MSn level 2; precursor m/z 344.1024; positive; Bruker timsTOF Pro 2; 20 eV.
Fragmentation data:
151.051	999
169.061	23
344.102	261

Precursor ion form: [M+H]+
Neutral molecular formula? C15H13F4N3O2
Output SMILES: O=C(NC(c1cc(F)ccc1F)C(F)F)c1cn2c(n1)COCC2
